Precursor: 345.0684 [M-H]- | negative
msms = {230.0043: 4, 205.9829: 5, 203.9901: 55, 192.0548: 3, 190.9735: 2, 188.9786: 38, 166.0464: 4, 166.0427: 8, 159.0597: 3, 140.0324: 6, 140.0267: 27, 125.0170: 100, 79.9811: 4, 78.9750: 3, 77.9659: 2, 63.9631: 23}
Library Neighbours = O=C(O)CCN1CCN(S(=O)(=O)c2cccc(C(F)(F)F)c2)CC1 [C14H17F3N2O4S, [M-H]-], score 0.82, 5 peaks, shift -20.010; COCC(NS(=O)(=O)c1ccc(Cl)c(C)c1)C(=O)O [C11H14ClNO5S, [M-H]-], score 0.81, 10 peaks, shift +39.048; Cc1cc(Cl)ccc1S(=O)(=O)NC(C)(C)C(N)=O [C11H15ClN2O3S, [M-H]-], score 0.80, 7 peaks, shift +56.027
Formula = C14H19ClN2O4S
Precursor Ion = C14H18ClN2O4S-
Fragments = 203.9901 C7H7ClNO2S-; 188.9786 C7H6ClO2S-; 125.0170 C7H6Cl-; 79.9811 H2NO2S-; 63.9631 O2S-
Smiles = Cc1cc(S(=O)(=O)NC2CCN(CC(=O)O)CC2)ccc1Cl
Name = 2-[4-(4-chloro-3-methylbenzenesulfonamido)piperidin-1-yl]acetic acid
Instrument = Bruker timsTOF Pro 2
Collision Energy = 60 eV
Ccs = 174.0
